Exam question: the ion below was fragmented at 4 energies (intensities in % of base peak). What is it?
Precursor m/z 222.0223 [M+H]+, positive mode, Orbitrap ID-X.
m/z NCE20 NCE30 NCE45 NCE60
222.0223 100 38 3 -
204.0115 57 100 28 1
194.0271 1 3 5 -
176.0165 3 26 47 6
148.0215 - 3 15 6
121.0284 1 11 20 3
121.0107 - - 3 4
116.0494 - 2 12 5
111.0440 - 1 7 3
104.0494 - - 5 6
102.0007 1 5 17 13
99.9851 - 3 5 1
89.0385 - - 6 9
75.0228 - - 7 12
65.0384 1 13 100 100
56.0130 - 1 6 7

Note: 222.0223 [C10H8NO3S+] is the top peak at low CE, replaced by 65.0384 [C5H5+] once the energy is high.
Fragments	204.0115 C10H6NO2S+, 176.0165 C9H6NOS+, 148.0215 C8H6NS+, 121.0284 C7H5O2+, 102.0007 C3H4NOS+, 75.0228 C6H3+, 65.0384 C5H5+
Formula	C10H7NO3S
Smiles	O=C(O)c1cccc(Oc2nccs2)c1
